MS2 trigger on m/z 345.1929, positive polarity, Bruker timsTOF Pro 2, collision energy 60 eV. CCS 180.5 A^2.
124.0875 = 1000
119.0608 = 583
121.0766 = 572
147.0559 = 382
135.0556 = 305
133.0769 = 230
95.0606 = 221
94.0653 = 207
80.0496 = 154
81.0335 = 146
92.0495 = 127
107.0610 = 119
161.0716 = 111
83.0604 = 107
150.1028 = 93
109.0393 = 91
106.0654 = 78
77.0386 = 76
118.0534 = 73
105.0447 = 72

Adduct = [M+H]+
Neutral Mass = 344.1848
Candidate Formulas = C18H24N4O3 (+2.3 ppm), C18H32O2S2 (+3.6 ppm), C15H28ClF3N2O (+4.1 ppm), C11H21FN10O2 (+6.8 ppm); 41 CHNOPSFCl formulas within 10 ppm
Formula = C18H24N4O3
Precursor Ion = C18H25N4O3+
Fragments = 124.0875 C6H10N3+; 121.0766 C7H9N2+; 119.0608 C7H7N2+
Smiles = CCN(Cc1ccoc1)C(=O)C1CCC(=O)N(C)C1c1cnn(C)c1
